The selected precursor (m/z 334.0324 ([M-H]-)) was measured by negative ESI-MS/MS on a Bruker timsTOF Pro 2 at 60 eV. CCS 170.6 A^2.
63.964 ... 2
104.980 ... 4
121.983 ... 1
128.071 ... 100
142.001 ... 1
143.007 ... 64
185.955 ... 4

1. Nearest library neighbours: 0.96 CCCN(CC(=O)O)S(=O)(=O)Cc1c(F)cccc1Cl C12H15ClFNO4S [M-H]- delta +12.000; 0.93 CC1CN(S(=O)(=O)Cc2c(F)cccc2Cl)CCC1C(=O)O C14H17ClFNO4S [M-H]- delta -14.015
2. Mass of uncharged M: 335.0394
3. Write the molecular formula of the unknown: C13H15ClFNO4S
4. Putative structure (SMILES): O=C(O)C1CCCCN1S(=O)(=O)Cc1c(F)cccc1Cl
